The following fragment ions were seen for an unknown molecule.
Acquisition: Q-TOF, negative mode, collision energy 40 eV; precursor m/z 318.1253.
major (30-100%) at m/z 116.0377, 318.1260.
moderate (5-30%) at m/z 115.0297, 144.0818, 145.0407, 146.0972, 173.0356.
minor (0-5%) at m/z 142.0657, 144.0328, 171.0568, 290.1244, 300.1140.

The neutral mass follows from [M-H]- as 318.1253 + 1.0073 = 319.1326 Da.
Taking C19H17N3O2 from the 44 candidates at 10 ppm (+1.6 ppm error, RDBE 13).
So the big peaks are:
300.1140 C19H14N3O-, loss of water (H2O)
173.0356 C9H5N2O2-, loss of C10H11N
146.0972 C10H12N-, loss of C9H4N2O2
145.0407 C8H5N2O-, loss of C11H11NO
144.0818 C10H10N-, loss of C9H6N2O2
116.0377 C7H4N2-, loss of C12H12NO2
115.0297 C7H3N2-, loss of C12H13NO2
Formula C19H17N3O2 - structure Cc1ccc2c(c1)N(C(=O)c1n[nH]c3ccccc3c1=O)CCC2.
